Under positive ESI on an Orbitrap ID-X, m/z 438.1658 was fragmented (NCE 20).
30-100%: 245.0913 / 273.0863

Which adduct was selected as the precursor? [M+H]+. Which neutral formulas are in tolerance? C23H23N3O6 (-0.4 ppm), C14H25FN7O6P (-0.6 ppm), C20H24FN3O7 (-3.0 ppm); 94 CHNOPSFCl formulas within 5 ppm. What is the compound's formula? C23H23N3O6. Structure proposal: COc1ccc(-c2ccc(=O)n(CC(=O)NC(Cc3ccccc3)C(=O)O)n2)cc1OC.
